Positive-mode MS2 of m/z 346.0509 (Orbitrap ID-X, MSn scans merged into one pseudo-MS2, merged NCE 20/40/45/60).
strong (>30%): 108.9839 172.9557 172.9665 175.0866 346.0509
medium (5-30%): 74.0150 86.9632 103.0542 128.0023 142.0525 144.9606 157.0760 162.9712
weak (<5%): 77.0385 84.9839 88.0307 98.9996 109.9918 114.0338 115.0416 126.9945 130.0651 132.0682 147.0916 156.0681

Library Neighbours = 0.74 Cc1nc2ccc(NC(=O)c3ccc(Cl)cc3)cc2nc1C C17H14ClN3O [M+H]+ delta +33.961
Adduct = [M+H]+
Formula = C17H13Cl2N3O
Fragments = 172.9557 C7H3Cl2O+, 157.0760 C10H9N2+, 144.9606 C6H3Cl2+, 142.0525 C9H6N2+, 108.9839 C6H2Cl+, 74.0150 C6H2+
Smiles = Cc1cc(C)c2ccc(NC(=O)c3ccc(Cl)cc3Cl)nc2n1
